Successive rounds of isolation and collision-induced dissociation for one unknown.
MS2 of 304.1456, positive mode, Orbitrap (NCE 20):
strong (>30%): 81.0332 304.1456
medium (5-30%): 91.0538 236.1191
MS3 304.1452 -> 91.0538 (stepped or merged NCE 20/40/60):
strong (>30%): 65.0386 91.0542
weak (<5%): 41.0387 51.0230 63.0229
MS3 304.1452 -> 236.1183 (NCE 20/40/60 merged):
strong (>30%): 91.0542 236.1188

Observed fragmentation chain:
C19H18N3O+ -(C12H11N3O)-> C7H7+
C19H18N3O+ -(C4H4O)-> C15H14N3+
{"adduct": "[M+H]+", "formula": "C19H17N3O", "smiles": "c1ccc(Cn2c(NCc3ccco3)nc3ccccc32)cc1"}
